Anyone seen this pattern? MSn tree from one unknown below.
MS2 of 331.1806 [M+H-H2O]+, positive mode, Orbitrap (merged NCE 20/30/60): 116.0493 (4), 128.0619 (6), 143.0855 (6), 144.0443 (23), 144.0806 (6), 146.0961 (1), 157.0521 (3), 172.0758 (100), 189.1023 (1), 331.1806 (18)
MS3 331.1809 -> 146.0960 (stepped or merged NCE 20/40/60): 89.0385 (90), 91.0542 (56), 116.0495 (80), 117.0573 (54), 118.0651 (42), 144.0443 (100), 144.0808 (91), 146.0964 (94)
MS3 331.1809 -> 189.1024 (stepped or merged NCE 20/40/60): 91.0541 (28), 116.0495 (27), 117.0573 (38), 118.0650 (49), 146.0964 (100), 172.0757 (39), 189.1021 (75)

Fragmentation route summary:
C22H23N2O+ -(C12H11NO)-> C10H12N+
C22H23N2O+ -(C11H10)-> C11H13N2O+
From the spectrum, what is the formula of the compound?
C22H24N2O2
Proposed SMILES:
CCn1cc(C(=O)NCC2(C(O)c3ccccc3)CC2)c2ccccc21
